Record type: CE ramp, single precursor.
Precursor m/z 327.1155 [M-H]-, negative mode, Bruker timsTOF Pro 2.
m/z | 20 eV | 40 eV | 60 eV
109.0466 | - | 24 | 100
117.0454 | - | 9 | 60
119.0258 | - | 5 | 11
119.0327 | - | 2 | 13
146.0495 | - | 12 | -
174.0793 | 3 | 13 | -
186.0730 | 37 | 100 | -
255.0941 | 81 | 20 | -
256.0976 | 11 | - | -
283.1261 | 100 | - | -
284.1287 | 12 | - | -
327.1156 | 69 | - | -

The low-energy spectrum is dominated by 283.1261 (C17H16FN2O-), the high-energy spectrum by 109.0466 (C7H6F-).
fragments: 283.1261 C17H16FN2O-; 255.0941 C15H12FN2O-; 186.0730 C12H9FN-; 174.0793 C10H10N2O-; 119.0327 C8H4F-; 109.0466 C7H6F-
formula: C18H17FN2O3
smiles: O=C(O)c1cc(C(=O)N(Cc2ccccc2F)C2CCC2)ccn1
